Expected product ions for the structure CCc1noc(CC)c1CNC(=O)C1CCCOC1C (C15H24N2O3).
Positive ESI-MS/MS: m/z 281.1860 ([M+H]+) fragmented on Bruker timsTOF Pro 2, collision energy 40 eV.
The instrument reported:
Peak m/z & INTENSITY \\
71.050 & 4 \\
79.049 & 3 \\
79.056 & 6 \\
81.070 & 3 \\
82.066 & 23 \\
84.082 & 3 \\
85.066 & 6 \\
94.065 & 6 \\
95.073 & 5 \\
98.098 & 4 \\
99.081 & 33 \\
100.076 & 6 \\
100.112 & 3 \\
110.061 & 100 \\
110.097 & 14 \\
120.083 & 3 \\
126.092 & 69 \\
127.076 & 11 \\
138.091 & 7 \\
Collision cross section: 169.1
